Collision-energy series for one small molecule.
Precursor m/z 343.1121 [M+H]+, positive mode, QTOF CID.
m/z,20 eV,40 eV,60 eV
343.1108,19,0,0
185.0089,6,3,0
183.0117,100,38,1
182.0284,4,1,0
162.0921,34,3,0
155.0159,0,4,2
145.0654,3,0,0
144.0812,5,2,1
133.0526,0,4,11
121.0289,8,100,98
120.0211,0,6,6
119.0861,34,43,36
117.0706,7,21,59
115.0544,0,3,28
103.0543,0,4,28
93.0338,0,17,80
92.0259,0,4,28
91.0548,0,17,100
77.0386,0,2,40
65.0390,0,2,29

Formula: C18H18N2O3S
Which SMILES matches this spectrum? CCc1ccccc1Cc1noc(-c2ccc(S(C)(=O)=O)cc2)n1
